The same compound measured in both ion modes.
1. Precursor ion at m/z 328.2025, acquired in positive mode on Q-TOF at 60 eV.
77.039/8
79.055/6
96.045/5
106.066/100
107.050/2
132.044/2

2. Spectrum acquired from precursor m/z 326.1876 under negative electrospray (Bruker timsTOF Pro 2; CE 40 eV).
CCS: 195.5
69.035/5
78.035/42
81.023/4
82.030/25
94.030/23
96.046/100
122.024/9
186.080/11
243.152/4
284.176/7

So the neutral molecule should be 327.1952 from 328.2025 as [M+H]+; 327.1949 from 326.1876 as [M-H]-.
{"formula": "C19H25N3O2", "fragments": "from the [M+H]+ precursor, 106.066 C7H8N+; 96.045 C5H6NO+; 79.055 C6H7+; 77.039 C6H5+", "name": "2-(5-methyl-1,2-oxazol-3-yl)-N-{4-[(3-methylpiperidin-1-yl)methyl]phenyl}acetamide", "smiles": "Cc1cc(CC(=O)Nc2ccc(CN3CCCC(C)C3)cc2)no1"}
